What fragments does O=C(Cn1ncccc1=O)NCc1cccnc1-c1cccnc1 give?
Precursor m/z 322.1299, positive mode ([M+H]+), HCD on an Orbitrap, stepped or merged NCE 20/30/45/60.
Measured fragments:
major [above 30% of base peak]: 322.130 [C17H16N5O2+],169.076 [C11H9N2+],109.039 [C5H5N2O+]
moderate [5-30%]: 97.039 [C4H5N2O+],186.103 [C11H12N3+],137.034 [C6H5N2O2+],168.068 [C11H8N2+],127.050,81.044 [C4H5N2+]
minor [below 5%]: 142.065
